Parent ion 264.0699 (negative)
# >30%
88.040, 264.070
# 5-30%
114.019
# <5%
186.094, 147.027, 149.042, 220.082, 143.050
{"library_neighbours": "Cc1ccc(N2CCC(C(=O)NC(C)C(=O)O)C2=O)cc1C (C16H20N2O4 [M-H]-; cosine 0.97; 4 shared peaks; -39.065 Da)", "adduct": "[M-H]-", "neutral_mass": "265.0773", "formula": "C13H15NO3S", "precursor_ion": "C13H14NO3S-", "fragments": "114.019 C4H4NO3-; 88.040 C3H6NO2-", "rdbe": "7", "groups": "carboxylic acid; amide; thioether; benzene ring", "smiles": "c1cccc2c1CCSC2C(=O)NC(C)C(=O)O", "instrument": "Bruker timsTOF Pro 2", "collision_energy": "20 eV", "ccs": "164.3"}
